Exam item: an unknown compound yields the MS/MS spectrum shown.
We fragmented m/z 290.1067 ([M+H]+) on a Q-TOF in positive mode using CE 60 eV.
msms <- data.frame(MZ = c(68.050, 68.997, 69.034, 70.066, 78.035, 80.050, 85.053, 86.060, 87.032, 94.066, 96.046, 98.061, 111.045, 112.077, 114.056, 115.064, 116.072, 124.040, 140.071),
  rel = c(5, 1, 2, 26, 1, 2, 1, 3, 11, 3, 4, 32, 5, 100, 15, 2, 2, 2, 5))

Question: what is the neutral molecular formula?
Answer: C12H19NO5S
Question: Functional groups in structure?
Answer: carboxylic acid; amide; pyrrolidine
Question: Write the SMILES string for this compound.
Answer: O=C(O)C1CCN(C(=O)CS(=O)(=O)C2CCCC2)C1
Question: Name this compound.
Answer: 1-[2-(cyclopentanesulfonyl)acetyl]pyrrolidine-3-carboxylic acid
